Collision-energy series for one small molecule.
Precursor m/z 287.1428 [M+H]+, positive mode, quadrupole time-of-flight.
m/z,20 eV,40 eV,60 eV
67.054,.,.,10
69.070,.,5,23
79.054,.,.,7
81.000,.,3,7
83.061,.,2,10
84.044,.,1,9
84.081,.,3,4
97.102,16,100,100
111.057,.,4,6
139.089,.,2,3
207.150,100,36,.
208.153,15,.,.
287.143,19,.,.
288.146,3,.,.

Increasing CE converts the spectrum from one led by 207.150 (C12H19N2O+) to one led by 97.102 (C7H13+).
State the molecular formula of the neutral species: C13H22N2O3S. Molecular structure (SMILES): CCC1(c2nc(C(C)(C)S(C)(=O)=O)no2)CCCC1.
